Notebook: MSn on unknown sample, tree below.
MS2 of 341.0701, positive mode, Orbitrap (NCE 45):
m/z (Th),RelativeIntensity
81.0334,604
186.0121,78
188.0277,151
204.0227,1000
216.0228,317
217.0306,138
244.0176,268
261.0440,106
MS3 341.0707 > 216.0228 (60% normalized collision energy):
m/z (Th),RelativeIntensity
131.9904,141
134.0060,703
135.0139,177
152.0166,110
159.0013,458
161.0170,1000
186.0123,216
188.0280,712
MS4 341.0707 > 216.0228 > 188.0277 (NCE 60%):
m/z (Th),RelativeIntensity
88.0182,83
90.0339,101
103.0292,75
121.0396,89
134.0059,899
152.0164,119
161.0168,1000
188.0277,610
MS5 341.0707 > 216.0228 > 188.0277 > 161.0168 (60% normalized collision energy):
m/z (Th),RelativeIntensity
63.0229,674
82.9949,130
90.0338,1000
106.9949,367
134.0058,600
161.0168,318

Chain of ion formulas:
C16H13N4O3S+ -(C6H7NO2)-> C10H6N3OS+ -(CO)-> C9H6N3S+ -(CHN)-> C8H5N2S+
Q: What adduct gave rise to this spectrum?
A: [M+H]+
Q: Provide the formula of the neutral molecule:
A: C16H12N4O3S
Q: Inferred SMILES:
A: O=C(Cn1cnc2c(sc3ncccc32)c1=O)NCc1ccco1
